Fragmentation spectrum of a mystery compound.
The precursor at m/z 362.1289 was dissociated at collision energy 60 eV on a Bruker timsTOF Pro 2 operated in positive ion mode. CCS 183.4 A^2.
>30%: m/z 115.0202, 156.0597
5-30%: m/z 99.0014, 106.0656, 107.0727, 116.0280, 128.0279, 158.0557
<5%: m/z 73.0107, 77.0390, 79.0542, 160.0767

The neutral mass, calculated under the [M+H]+ assumption, is 362.1289 - 1.0073 = 361.1216 Da.
Taking C16H19N5O3S from the 88 candidates at 10 ppm (+2.1 ppm error, RDBE 10).
Assign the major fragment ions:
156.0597 C6H10N3S+, loss of C10H10N2O3
128.0279 C4H6N3S+, loss of C12H14N2O3
116.0280 C3H6N3S+, loss of C13H14N2O3
107.0727 C7H9N+, loss of C9H11N4O3S
106.0656 C7H8N+, loss of C9H12N4O3S
99.0014 C3H3N2S+, loss of C13H17N3O3
77.0390 C6H5+, loss of C10H15N5O3S; phenyl
73.0107 C3H5S+, loss of C13H15N5O3
Structural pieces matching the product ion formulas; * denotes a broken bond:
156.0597 *Sc1nnc(C)n1CC=C
116.0280 *Sc1nnc(C)n1*
107.0727 *Nc1cccc(*)c1C
106.0656 *Nc1cccc(*)c1C
Result: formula C16H19N5O3S, SMILES C=CCn1c(C)nnc1SCCC(=O)Nc1cccc([N+](=O)[O-])c1C
